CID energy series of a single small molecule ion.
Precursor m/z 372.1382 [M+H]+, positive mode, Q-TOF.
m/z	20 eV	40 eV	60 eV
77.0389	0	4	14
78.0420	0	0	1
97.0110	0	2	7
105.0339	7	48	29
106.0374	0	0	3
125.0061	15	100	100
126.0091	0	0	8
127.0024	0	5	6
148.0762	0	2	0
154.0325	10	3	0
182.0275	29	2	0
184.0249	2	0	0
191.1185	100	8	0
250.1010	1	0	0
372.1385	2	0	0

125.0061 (C6H5OS+) becomes the base peak at high energy, while 191.1185 (C11H15N2O+) holds that role at low energy.
fragments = 191.1185 C11H15N2O+; 182.0275 C8H8NO2S+; 125.0061 C6H5OS+; 105.0339 C7H5O+; 77.0389 C6H5+
formula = C19H21N3O3S
smiles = Cc1ccc(C(=O)NCC(=O)N2CCN(C(=O)c3ccccc3)CC2)s1
